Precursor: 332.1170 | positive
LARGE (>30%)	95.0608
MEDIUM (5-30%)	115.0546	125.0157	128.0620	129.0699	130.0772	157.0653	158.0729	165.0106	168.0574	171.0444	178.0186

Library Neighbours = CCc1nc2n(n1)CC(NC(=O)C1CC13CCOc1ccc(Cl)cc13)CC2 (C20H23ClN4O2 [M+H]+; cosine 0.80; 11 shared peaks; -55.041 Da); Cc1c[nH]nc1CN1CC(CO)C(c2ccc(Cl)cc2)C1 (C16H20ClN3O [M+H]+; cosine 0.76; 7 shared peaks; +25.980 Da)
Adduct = [M+H]+
Neutral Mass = 331.1088
Formula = C17H18ClN3O2
Fragments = 165.0106 C9H6ClO+; 157.0653 C11H9O+; 130.0772 C10H10+; 129.0699 C10H9+; 128.0620 C10H8+; 125.0157 C7H6Cl+; 115.0546 C9H7+; 95.0608 C5H7N2+
Smiles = Cc1[nH]cnc1CNC(=O)C1CC12CCOc1ccc(Cl)cc12
Instrument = Bruker timsTOF Pro 2
Collision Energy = 60 eV
Ccs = 187.7
